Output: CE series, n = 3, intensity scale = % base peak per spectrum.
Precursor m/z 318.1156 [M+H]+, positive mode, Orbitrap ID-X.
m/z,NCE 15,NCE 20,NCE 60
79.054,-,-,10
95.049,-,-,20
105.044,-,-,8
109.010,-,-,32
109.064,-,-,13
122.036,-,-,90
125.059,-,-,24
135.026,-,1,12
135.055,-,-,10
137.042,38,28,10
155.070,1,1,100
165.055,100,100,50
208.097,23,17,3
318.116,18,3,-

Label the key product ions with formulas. 208.097 C11H14NO3+, 165.055 C9H9O3+, 137.042 C8H9S+, 135.026 C8H7S+, 125.059 C7H9O2+, 122.036 C7H6O2+, 109.064 C7H9O+, 109.010 C6H5S+. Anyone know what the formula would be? C17H19NO3S. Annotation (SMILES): COc1cc(OC)cc(C(=O)NCCSc2ccccc2)c1.
